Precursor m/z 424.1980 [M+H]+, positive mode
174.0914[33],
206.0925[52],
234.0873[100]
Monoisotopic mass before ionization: 423.1907. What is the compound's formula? C22H25N5O4. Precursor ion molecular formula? C22H26N5O4+. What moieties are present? amide, benzene ring, piperidine. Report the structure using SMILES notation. CC(=O)N1CCC(NC(=O)C2CCCCN2C(=O)c2ccc(=O)[nH]n2)c2ccccc21. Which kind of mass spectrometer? Orbitrap ID-X. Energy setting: NCE 20.
